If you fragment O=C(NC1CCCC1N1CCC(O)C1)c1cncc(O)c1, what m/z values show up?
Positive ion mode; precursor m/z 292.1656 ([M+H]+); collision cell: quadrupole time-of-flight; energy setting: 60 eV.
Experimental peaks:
67.054 7 C5H7+
76.018 7 C5H2N+
94.029 100 C5H4NO+
96.045 19 C5H6NO+
122.024 25 C6H4NO2+
139.051 10 C6H7N2O2+
